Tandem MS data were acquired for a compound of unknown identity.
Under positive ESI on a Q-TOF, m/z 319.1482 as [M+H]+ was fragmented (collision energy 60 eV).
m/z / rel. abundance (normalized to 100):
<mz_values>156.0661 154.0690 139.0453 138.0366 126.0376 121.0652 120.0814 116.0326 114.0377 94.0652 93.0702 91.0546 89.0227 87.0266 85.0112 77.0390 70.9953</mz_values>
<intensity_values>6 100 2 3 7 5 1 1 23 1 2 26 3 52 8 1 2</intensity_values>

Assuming [M+H]+, what neutral mass results? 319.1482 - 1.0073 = 318.1409 Da.
formula_candidates=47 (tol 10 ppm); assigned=C17H22N2O2S; error=+2.3 ppm; rdbe=8
Fragments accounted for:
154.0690 C8H12NS+, loss of C9H11NO2
121.0652 C8H9O+, loss of C9H14N2OS
114.0377 C5H8NS+, loss of C12H15NO2
91.0546 C7H7+, loss of C10H16N2O2S; benzyl/tropylium
Correct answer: COc1ccccc1CC(=O)NC(C)(C)c1nc(C)c(C)s1 with formula C17H22N2O2S
